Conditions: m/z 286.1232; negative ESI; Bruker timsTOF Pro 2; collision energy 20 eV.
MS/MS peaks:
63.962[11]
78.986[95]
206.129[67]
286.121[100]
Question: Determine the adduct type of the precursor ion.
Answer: [M-H]-
Question: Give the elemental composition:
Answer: C12H21N3O3S
Question: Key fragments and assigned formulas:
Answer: 206.129 C11H16N3O-, 78.986 CH3O2S-, 63.962 O2S-
Question: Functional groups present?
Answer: amide, sulfone, pyrazole
Question: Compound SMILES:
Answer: CC(C)c1cc(C(=O)NCC(C)(C)S(C)(=O)=O)n[nH]1
